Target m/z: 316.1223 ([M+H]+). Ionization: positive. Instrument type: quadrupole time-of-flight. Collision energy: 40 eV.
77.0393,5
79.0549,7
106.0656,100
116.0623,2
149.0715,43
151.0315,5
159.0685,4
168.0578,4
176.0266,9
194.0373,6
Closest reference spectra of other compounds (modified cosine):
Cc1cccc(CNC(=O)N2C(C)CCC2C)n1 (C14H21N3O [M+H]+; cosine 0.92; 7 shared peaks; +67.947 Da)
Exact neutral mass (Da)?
315.1138
Which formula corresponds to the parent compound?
C17H18ClN3O
What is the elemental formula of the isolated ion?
C17H19ClN3O+
Determine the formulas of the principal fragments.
194.0373 C10H9ClNO+, 176.0266 C10H7ClN+, 168.0578 C9H11ClN+, 151.0315 C9H8Cl+, 149.0715 C8H9N2O+, 106.0656 C7H8N+, 77.0393 C6H5+
Which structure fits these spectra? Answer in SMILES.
C1c2ccc(Cl)cc2CCN1C(=O)NCc1cccc(C)n1
